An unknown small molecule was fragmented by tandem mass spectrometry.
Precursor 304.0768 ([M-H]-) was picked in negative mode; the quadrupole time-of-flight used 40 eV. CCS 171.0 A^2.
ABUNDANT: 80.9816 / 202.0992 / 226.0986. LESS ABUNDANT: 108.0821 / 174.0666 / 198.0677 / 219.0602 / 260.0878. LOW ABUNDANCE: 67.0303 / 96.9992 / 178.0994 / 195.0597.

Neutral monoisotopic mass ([M-H]-): 304.0768 + 1.0073 = 305.0841 Da
Mass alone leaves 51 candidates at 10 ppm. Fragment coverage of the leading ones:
C14H15N3O3S +2.2 ppm, 100%
C10H19F3NO2PS +4.8 ppm, 99%
C8H16N7O2PS +5.6 ppm, 100%
Tied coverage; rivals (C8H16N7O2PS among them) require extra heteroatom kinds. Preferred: C14H15N3O3S, +2.2 ppm, RDBE 9.
Product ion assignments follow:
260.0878 C13H14N3OS-, loss of carbon dioxide (CO2)
96.9992 C4H3NS-, loss of C10H11N2O3
80.9816 C4HS-, loss of C10H13N3O3
67.0303 C3H3N2-, loss of C11H11NO3S
Structural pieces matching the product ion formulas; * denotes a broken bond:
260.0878 *c1csc(NC(=O)c2ccnn2CC2CCC2)c1
96.9992 *Nc1cc(*)cs1
80.9816 *c1csc(*)c1
67.0303 *c1ccnn1*
The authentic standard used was 5-[1-(cyclobutylmethyl)-1H-pyrazole-5-amido]thiophene-3-carboxylic acid, C14H15N3O3S, SMILES O=C(O)c1csc(NC(=O)c2ccnn2CC2CCC2)c1.
